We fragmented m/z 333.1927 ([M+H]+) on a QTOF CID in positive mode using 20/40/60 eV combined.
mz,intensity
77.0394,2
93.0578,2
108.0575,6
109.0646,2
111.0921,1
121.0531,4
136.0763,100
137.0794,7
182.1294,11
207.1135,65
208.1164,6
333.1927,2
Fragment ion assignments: 207.1135 C11H15N2O2+, 182.1294 C9H16N3O+, 136.0763 C8H10NO+
Annotation, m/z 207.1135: C11H15N2O2+
So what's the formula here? C17H24N4O3
Enter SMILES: COc1cccc(NC(=O)CN(C)Cc2nc(CC(C)C)no2)c1
Proposed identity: N-(3-methoxyphenyl)-2-[methyl({[3-(2-methylpropyl)-1,2,4-oxadiazol-5-yl]methyl})amino]acetamide
